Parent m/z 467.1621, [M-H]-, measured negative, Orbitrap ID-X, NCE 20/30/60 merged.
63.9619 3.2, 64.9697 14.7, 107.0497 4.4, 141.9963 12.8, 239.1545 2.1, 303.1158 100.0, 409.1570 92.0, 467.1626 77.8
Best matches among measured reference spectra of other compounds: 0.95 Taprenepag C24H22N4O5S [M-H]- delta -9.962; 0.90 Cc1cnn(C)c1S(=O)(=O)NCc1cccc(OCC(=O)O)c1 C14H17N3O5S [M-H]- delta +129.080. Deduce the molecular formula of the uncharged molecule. C25H28N2O5S. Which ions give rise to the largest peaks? 409.1570 C23H25N2O3S-; 303.1158 C16H19N2O2S-; 141.9963 C5H4NO2S-; 107.0497 C7H7O-; 64.9697 HO2S-; 63.9619 O2S-. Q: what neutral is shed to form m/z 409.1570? C2H2O2. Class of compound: Benzene and substituted derivatives / Phenoxyacetic acid derivatives. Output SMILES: CC(C)(C)c1ccc(CN(Cc2cccc(OCC(=O)O)c2)S(=O)(=O)c2cccnc2)cc1. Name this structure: Evatanepag.
